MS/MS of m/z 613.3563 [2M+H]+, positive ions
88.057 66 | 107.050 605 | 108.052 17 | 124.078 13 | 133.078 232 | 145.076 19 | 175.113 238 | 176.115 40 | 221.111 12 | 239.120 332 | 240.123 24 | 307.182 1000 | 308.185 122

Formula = C17H23FN2O2
Precursor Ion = C34H47F2N4O4+
Fragments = 307.182 C17H24FN2O2+; 133.078 C5H10FN2O+; 88.057 C4H7FN+
Smiles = O=C(NCc1ccccc1OC1CCCC1)C1CC(F)CN1
Instrument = Bruker timsTOF Pro 2
Collision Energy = stepped 20/40/60 eV
Ccs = 242.0
